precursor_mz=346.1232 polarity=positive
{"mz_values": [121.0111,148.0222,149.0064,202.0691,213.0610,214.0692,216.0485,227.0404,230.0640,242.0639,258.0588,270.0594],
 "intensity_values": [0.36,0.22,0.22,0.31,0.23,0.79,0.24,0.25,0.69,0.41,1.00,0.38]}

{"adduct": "[M+H]+", "neutral_mass": "345.1147", "formula": "C17H19N3O3S", "smiles": "CC(=O)N1CCCC(c2nc(-c3ccc(O)c(C(N)=O)c3)cs2)C1", "instrument": "Bruker timsTOF Pro 2", "collision_energy": "60 eV"}
